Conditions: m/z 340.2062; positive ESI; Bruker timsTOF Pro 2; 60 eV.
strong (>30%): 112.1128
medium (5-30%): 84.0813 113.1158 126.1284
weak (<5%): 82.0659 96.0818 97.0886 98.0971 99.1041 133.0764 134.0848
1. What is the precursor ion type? [M+H]+
2. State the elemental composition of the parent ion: C17H30N3O2S+
3. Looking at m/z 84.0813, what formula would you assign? C5H10N+
4. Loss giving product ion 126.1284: C9H14N2O2S
5. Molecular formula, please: C17H29N3O2S
6. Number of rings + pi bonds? 5
7. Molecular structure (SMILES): CCCS(=O)(=O)Nc1ccc(NC2CCN(CC)CC2C)cc1
